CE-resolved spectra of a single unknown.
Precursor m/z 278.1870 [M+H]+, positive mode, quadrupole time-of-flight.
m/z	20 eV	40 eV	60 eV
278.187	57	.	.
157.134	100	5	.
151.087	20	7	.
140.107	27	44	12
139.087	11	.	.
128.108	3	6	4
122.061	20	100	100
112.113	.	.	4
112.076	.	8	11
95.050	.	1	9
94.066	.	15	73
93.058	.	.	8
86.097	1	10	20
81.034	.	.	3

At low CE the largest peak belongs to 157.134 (C8H17N2O+); by high CE, 122.061 (C7H8NO+) is largest.
formula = C15H23N3O2
smiles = Cc1ccc(O)c(CNCCC(=O)N2CCCCC2)n1
